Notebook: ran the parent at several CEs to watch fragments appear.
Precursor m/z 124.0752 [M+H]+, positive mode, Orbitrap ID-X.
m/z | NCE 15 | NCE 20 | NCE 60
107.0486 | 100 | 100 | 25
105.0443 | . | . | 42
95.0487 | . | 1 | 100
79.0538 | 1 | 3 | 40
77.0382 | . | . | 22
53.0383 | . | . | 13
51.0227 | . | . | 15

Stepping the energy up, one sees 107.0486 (C7H7O+) lose its lead to 95.0487 (C6H7O+).
Identify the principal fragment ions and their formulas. 107.0486 C7H7O+; 95.0487 C6H7O+; 79.0538 C6H7+; 77.0382 C6H5+
Molecular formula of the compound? C7H9NO
Which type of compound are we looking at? Benzenoids > Benzene and substituted derivatives
Propose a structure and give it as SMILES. NCc1ccccc1O
Identified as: 2-(Aminomethyl)phenol
